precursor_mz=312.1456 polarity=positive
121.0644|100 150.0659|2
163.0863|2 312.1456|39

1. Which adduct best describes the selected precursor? [M+H]+
2. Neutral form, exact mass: 311.1382
3. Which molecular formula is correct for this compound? C16H17N5O2
4. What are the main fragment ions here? 121.0644 C8H9O+
5. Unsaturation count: 11
6. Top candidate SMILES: c1cc(Cc2noc(C3CCc4ncnn4C3)n2)ccc1OC
7. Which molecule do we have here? 3-[(4-methoxyphenyl)methyl]-5-{5H,6H,7H,8H-[1,2,4]triazolo[1,5-a]pyridin-6-yl}-1,2,4-oxadiazole
8. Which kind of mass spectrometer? Orbitrap ID-X
9. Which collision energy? 20% (normalized)
